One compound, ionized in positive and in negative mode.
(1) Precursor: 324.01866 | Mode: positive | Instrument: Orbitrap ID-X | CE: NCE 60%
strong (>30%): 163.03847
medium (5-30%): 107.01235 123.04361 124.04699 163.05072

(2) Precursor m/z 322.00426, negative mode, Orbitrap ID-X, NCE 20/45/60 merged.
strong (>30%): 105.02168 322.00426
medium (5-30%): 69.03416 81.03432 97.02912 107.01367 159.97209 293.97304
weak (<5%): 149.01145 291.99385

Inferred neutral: 323.0114 from 324.01866 as [M+H]+, 323.0115 from 322.00426 as [M-H]-
1. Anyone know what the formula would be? C15H11Cl2NO3
2. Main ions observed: from the [M-H]- precursor, 293.97304 C13H6Cl2NO3-, 159.97209 C6H4Cl2N-, 107.01367 C6H3O2-, 105.02168 C6H3NO-, 81.03432 C5H5O-
3. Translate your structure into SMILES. C(=O)(Nc1cc(Cl)cc(Cl)c1)c1ccc2c(c1)OCCO2
